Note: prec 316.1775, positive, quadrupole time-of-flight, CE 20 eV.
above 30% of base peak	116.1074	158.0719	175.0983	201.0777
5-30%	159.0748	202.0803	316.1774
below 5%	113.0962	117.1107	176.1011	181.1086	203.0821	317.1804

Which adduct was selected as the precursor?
[M+H]+
Possible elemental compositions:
C16H21N5O2 (+2.2 ppm), C11H22ClN9 (+4.9 ppm), C15H25NO6 (+6.5 ppm), C13H27F2NO3S (+7.1 ppm), C13H25N5O2S (-8.5 ppm); 24 CHNOPSFCl formulas within 10 ppm
Suggest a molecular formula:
C16H21N5O2
Composition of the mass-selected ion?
C16H22N5O2+
Peak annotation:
201.0777 C10H9N4O+; 175.0983 C9H11N4+; 158.0719 C9H8N3+; 116.1074 C6H14NO+
Resolved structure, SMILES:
c1ccn(-c2ncccc2CNC(=O)NCC2CCCOC2)n1
